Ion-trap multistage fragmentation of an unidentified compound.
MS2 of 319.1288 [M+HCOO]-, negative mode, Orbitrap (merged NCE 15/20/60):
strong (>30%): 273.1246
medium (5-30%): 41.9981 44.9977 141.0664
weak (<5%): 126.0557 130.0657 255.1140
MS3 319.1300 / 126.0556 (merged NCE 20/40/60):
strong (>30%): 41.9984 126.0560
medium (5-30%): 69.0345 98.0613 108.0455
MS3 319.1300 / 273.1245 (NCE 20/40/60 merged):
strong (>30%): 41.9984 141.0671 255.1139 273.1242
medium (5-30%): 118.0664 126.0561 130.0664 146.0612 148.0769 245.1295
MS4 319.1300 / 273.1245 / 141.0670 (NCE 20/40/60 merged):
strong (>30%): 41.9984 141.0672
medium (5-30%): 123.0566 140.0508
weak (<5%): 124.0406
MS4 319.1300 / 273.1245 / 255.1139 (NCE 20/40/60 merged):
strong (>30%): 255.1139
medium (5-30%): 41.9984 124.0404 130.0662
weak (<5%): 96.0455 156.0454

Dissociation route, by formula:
C16H19N2O5-, minus C10H11NO3 gives C6H8NO2-
C16H19N2O5-, minus CH2O2 gives C15H17N2O3-, minus C9H8O gives C6H9N2O2-
C16H19N2O5-, minus CH2O2 gives C15H17N2O3-, minus H2O gives C15H15N2O2-
formula: C15H18N2O3
smiles: O=C1CC(C(=O)NC2c3ccccc3CC2O)CCN1
